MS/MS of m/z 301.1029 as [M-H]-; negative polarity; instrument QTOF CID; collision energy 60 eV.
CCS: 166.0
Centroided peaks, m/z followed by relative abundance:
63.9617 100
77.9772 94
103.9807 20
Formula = C13H19FN2O3S
Smiles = CN(C)C(=O)C(C)(C)NS(=O)(=O)Cc1ccc(F)cc1
Name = 2-[(4-fluorophenyl)methanesulfonamido]-N,N,2-trimethylpropanamide
